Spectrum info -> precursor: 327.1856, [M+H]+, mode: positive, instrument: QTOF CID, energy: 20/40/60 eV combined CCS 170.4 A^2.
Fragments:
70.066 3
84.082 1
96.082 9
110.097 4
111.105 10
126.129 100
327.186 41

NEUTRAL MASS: 326.1776
PRECURSOR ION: C15H27N4O2S+
FRAGMENTS: 126.129 C8H16N+; 111.105 C7H13N+; 110.097 C7H12N+; 96.082 C6H10N+
DIAGNOSTIC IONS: 70.066 = pyrrolinium (proline/pyrrolidine immonium)
FORMULA: C15H26N4O2S
RDBE: 5
GROUPS: tertiary amine; sulfonamide; pyrrolidine; imidazole
SMILES: CN(C(C)(C)CN1CCCC1)S(=O)(=O)c1cnc2n1CCC2
